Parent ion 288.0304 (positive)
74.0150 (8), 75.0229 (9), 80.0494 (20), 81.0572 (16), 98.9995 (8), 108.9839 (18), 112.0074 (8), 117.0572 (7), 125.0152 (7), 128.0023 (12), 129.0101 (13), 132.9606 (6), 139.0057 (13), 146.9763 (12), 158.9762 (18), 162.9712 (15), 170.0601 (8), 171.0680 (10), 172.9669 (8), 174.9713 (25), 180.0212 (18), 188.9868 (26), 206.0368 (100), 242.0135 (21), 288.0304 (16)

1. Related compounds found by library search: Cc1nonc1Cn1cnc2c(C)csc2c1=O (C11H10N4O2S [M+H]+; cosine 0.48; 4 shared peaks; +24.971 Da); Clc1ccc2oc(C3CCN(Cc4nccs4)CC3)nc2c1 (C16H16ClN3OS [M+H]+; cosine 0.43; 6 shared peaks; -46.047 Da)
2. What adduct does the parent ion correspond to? [M+H]+
3. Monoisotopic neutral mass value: 287.0228
4. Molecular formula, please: C11H11Cl2N3O2
5. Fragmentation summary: 188.9868 C8H7Cl2O+; 174.9713 C7H5Cl2O+; 162.9712 C6H5Cl2O+; 158.9762 C7H5Cl2+; 108.9839 C6H2Cl+
6. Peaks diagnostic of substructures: 125.0152 = chlorobenzyl
7. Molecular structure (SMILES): OCc1cn(CCOc2c(Cl)cccc2Cl)nn1
8. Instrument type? Orbitrap ID-X, MSn scans merged into one pseudo-MS2
9. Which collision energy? merged NCE 20/30/40/60
